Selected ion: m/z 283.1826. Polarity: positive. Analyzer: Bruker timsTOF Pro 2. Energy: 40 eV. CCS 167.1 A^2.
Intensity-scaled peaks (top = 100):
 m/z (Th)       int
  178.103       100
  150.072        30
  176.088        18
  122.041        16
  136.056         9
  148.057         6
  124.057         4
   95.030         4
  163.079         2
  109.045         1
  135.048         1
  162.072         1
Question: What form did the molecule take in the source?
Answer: [M+H]+
Question: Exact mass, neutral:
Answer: 282.1744
Question: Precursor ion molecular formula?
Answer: C15H24FN2O2+
Question: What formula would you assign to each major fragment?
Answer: 178.103 C11H13FN+, 176.088 C11H11FN+, 150.072 C9H9FN+, 136.056 C8H7FN+, 122.041 C7H5FN+
Question: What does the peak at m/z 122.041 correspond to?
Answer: C7H5FN+
Question: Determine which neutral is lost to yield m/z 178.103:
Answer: C4H11NO2
Question: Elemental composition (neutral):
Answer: C15H23FN2O2
Question: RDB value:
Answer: 5
Question: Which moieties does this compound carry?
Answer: alcohol, secondary amine, aniline nitrogen, benzene ring, piperidine, aryl fluoride
Question: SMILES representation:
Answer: c1c(F)cccc1N1CCCC(NCC(O)C(C)O)C1
Question: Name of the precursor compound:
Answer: 1-{[1-(3-fluorophenyl)piperidin-3-yl]amino}butane-2,3-diol
